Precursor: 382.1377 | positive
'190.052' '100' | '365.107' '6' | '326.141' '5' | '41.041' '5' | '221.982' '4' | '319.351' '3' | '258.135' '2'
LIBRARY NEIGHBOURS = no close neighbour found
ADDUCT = [M+NH4]+
NEUTRAL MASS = 364.1035
CANDIDATE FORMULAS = C18H15F3N2O3 (+1.1 ppm), C12H17FN4O8 (+2.3 ppm), C12H20N4O7S (-3.8 ppm), C18H18ClF5 (+5.9 ppm); 129 CHNOPSFCl formulas within 10 ppm
FORMULA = C18H15F3N2O3
GROUPS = amide; carbamate; benzene ring; aryl fluoride
SMILES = O=C1OCCN1c1cccc(C(=O)N(CC(F)F)c2ccc(F)cc2)c1
INSTRUMENT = Bruker timsTOF Pro 2
COLLISION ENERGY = 20/40/60 eV combined
CCS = 268.7
